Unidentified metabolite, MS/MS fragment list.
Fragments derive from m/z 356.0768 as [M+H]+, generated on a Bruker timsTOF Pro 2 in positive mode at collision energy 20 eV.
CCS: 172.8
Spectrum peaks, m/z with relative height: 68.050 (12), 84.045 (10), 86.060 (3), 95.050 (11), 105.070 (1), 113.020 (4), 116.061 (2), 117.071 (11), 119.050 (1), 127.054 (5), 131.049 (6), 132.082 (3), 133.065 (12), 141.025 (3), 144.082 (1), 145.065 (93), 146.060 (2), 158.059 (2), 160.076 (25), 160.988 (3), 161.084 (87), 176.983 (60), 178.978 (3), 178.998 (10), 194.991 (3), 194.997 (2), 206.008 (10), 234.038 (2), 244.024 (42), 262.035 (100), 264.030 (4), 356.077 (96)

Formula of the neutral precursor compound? C16H15F2NO4S. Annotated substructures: alcohol, sulfonamide, benzene ring, pyrrolidine, aryl fluoride. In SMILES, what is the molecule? O=S(=O)(c1ccc(F)c(F)c1)N1CC(O)C(Oc2ccccc2)C1.
